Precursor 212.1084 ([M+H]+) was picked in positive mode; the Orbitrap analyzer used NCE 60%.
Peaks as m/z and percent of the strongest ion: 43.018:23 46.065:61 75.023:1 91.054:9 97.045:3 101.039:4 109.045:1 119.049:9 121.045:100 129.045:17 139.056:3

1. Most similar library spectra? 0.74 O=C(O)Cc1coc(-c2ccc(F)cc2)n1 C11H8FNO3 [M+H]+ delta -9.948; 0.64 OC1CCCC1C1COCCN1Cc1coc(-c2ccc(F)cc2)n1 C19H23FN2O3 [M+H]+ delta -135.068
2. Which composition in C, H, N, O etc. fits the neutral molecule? C11H14FNO2
3. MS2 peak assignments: 121.045 C8H6F+; 46.065 C2H8N+; 43.018 C2H3O+
4. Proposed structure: C(C)(C(=O)O)(c1ccc(F)cc1)N(C)C
